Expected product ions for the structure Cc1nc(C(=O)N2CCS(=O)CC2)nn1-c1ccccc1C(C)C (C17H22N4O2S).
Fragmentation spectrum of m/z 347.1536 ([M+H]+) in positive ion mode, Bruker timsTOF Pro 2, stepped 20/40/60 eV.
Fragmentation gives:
(91.055,156) (102.038,70) (115.055,33) (117.058,24) (118.066,35) (119.062,45) (131.061,22) (143.071,22) (158.097,90) (159.094,38) (227.130,34) (228.114,1000) (246.125,52) (271.157,65) (329.144,403) (347.154,611)
